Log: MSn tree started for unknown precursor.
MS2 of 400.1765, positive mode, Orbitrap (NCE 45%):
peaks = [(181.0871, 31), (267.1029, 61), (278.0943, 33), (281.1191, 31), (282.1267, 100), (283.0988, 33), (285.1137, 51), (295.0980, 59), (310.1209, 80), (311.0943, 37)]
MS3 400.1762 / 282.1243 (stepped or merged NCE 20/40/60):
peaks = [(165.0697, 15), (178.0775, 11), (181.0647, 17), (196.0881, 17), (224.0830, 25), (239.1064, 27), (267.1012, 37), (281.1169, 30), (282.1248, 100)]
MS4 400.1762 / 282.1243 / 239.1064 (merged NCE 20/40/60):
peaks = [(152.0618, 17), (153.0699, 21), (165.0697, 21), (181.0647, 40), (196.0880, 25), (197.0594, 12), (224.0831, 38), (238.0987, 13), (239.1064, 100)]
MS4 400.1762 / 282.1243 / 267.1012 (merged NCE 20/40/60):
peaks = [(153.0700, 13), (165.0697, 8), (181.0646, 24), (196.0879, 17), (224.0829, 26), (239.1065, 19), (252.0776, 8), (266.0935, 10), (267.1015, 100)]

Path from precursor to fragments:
C22H26NO6+, minus C4H8NO3 gives C18H18O3+, minus C2H3O gives C16H15O2+
C22H26NO6+, minus C4H8NO3 gives C18H18O3+, minus CH3 gives C17H15O3+
Q: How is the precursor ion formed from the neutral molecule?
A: [M+H]+
Q: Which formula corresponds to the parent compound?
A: C22H25NO6
Q: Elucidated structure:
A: COc1cc2c(c(OC)c1OC)-c1ccc(OC)c(=O)cc1C(NC(C)=O)CC2
Q: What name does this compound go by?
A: colchicine
Q: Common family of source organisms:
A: Colchicaceae
